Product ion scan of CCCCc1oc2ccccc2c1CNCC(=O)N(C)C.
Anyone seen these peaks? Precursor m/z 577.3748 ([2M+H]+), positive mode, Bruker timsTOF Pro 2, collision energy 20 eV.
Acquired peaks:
<mz_values>103.0881 115.0869 145.0657 187.1112 289.1921</mz_values>
<intensity_values>0.22 0.08 0.02 0.56 1.00</intensity_values>
<annotation>"C4H11N2O+" "C5H11N2O+" "C10H9O+" "C13H15O+" "C17H25N2O2+"</annotation>
CCS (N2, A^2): 239.0
